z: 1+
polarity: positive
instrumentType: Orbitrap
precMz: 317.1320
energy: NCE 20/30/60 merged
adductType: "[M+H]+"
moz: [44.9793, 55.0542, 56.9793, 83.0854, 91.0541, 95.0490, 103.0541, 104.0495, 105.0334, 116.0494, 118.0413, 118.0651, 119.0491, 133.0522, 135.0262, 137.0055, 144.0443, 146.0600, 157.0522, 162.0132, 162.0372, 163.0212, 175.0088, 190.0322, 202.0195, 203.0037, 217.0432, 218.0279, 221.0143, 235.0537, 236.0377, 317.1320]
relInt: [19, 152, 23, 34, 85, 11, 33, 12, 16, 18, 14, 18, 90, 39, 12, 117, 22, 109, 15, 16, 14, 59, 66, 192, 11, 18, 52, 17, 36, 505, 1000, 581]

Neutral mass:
316.1245
Precursor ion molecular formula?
C17H21N2O2S+
What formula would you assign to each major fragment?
235.0537 C11H11N2O2S+, 190.0322 C10H8NOS+, 55.0542 C4H7+
Assignment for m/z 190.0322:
C10H8NOS+
Give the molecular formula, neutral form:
C17H20N2O2S
Which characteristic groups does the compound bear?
amide; methoxy; benzene ring; thiazole
Which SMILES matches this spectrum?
COc1ccccc1-c1nc(C(=O)NC2CCCCC2)cs1
